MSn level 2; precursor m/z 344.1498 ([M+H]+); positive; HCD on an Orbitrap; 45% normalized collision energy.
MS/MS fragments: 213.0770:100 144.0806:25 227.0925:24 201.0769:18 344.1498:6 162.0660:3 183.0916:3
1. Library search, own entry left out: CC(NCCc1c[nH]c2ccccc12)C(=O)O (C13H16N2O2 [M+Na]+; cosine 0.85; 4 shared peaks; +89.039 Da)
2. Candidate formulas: C10H23F2N7S2 (+0.2 ppm), C10H23FN5O5P (+1.3 ppm), C20H17N5O (-2.3 ppm), C9H19F2N7O5 (+2.8 ppm); 23 CHNOPSFCl formulas within 5 ppm
3. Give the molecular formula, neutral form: C20H17N5O
4. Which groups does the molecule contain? benzene ring; indole; furan; pyrimidine
5. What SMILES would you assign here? c1coc(-c2ccnc3nc(CCCc4c[nH]c5ccccc45)nn23)c1
6. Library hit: 7-(2-furyl)-2-[3-(1H-indol-3-yl)propyl][1,2,4]triazolo[1,5-a]pyrimidine
